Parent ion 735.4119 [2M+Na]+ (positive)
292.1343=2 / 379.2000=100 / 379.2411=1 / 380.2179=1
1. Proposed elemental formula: C21H28N2O3
2. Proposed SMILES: C1CCN(Cc2ccc(OC)c3ccccc23)CC1(O)CC(=O)N(C)C
3. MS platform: Bruker timsTOF Pro 2
4. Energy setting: 40 eV
5. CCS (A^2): 256.2
